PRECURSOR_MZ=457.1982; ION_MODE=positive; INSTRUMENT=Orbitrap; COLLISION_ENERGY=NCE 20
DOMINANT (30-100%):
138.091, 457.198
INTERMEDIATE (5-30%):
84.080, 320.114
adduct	[M+H]+
formula	C25H24N6O3
fragments	320.114 C17H14N5O2+; 138.091 C8H12NO+; 84.080 C5H10N+
groups	amide, benzene ring, piperidine, imidazole, pyrimidine
smiles	C=CC(=O)N1CCCC(n2c(=O)n(-c3ccc(Oc4ccccc4)cc3)c3c(N)ncnc32)C1
